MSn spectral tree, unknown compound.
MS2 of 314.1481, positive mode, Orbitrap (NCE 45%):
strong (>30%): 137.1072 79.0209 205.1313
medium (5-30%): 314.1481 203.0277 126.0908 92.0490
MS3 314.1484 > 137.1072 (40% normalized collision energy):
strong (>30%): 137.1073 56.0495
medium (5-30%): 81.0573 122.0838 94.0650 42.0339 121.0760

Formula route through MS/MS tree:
C15H21N3NaO3+ -(C7H8NNaO3)-> C8H13N2+
Adduct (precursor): [M+Na]+. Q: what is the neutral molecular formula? C15H21N3O3. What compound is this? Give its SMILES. CC(=O)N(CC1CCCN1C(=O)Cc1ccon1)C1CC1.
